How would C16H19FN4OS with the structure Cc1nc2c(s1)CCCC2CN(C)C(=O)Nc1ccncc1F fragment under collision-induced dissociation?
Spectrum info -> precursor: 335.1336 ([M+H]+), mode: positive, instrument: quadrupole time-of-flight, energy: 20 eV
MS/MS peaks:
strong (>30%): 197.111
medium (5-30%): 139.031 [C6H4FN2O+] 154.069 166.069 [C9H12NS+]
weak (<5%): 223.090 [C11H15N2OS+]
CCS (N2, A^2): 176.5
